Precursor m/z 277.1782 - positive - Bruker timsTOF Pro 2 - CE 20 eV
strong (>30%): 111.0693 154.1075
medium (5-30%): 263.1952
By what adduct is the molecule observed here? [M+H]+. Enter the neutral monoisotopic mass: 276.1699. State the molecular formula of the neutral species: C13H20N6O. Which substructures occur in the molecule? urea, alkyne. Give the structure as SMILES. C#CC(NC(=O)NC(C)c1nnnn1C1CC1)C(C)C. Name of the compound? 1-[1-(1-cyclopropyl-1H-1,2,3,4-tetrazol-5-yl)ethyl]-3-(4-methylpent-1-yn-3-yl)urea.
